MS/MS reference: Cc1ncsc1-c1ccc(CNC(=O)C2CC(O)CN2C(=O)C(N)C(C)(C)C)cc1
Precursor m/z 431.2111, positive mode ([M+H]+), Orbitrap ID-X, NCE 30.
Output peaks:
188.0530 ... 100 / 318.1282 ... 59 / 86.0597 ... 32 / 86.0962 ... 23 / 205.0799 ... 23 / 199.1447 ... 9
